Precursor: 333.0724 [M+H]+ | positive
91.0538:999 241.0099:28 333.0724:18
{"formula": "C16H16N2O2S2", "groups": "sulfone; benzene ring; thiazole", "name": "N-benzyl-4-methanesulfonyl-N-methyl-1,3-benzothiazol-2-amine", "smiles": "CN(Cc1ccccc1)c1nc2c(S(C)(=O)=O)cccc2s1", "instrument": "Orbitrap ID-X", "collision_energy": "45% (normalized)"}
